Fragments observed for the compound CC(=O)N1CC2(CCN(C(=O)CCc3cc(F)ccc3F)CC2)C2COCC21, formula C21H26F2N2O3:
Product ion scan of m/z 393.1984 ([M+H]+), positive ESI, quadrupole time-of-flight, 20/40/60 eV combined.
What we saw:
96.082 [41]
101.039 [39]
121.045 [49]
122.097 [66]
127.036 [48]
141.051 [217]
152.107 [33]
166.123 [119]
183.149 [314]
225.160 [599]
351.190 [108]
393.199 [1000]
CCS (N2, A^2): 182.7
